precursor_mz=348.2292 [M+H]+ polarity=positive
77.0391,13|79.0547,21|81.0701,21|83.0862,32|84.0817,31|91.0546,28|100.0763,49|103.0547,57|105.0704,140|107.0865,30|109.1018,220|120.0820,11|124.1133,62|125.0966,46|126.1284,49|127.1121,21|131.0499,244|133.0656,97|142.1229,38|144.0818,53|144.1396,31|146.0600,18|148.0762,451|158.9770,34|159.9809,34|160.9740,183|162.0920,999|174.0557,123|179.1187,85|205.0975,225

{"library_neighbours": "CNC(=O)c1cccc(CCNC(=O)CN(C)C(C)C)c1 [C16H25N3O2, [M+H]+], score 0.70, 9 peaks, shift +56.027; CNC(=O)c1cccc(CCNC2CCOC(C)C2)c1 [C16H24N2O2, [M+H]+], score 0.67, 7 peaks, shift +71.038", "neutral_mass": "347.2209", "formula": "C19H29N3O3", "precursor_ion": "C19H30N3O3+", "fragments": "162.0920 C10H12NO+; 148.0762 C9H10NO+; 131.0499 C9H7O+", "smiles": "N(C)C(=O)c1cccc(CCNC(=O)NCC2CC(C)OC(C)C2)c1", "instrument": "Bruker timsTOF Pro 2", "collision_energy": "40 eV", "ccs": "184.3"}
